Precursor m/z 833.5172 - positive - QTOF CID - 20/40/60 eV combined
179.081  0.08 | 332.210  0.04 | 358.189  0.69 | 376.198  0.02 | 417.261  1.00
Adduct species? [2M+H]+
Which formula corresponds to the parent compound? C21H32N6O3
Assign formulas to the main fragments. 417.261 C21H33N6O3+; 358.189 C18H24N5O3+; 332.210 C17H26N5O2+; 179.081 C9H11N2O2+
Predicted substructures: amide; pyrazole
SMILES: CC(C)NC(=O)c1cnn2c1CC(CNC(=O)CCc1nc(C(C)(C)C)no1)CC2
